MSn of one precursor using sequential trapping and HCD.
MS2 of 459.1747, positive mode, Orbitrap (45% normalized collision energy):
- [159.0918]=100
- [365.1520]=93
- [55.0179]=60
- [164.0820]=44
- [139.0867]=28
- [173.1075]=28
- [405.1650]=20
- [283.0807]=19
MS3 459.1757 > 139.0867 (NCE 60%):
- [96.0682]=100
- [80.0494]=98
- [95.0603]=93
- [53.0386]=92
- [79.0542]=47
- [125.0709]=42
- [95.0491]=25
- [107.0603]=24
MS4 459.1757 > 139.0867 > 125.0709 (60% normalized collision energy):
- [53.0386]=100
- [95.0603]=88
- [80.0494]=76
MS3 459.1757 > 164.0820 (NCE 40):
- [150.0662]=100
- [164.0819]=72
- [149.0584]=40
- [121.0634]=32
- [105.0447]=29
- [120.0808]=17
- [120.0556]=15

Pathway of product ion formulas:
C22H22F3N6O2+ -(C15H11F3N4O)-> C7H11N2O+ -(CH2)-> C6H9N2O+
So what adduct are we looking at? [M+H]+. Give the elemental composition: C22H21F3N6O2. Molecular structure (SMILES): C=CC(=O)Nc1cc(C)ccc1Nc1nc(Nc2cc(OC)ncc2C)ncc1C(F)(F)F.
